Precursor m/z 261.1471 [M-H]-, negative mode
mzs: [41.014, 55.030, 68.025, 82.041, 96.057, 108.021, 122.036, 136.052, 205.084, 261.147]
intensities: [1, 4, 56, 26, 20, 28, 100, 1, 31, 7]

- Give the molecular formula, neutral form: C12H18N6O
- Which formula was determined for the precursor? C12H17N6O-
- What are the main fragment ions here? 205.084 C8H9N6O-; 122.036 C5H4N3O-; 68.025 C2H2N3-
- Structural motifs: amide, pyrazole
- SMILES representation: Cc1cc(NC(=O)Cn2cncn2)n(C(C)(C)C)n1
- Instrument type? Orbitrap ID-X
- Energy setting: NCE 45%
